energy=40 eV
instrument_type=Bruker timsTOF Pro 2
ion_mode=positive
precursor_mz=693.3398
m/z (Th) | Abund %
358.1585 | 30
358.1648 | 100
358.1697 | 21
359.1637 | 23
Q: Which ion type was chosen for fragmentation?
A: [2M+Na]+
Q: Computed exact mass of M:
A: 335.1746
Q: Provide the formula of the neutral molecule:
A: C19H21N5O
Q: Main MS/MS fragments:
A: 358.1648 C19H21N5NaO+
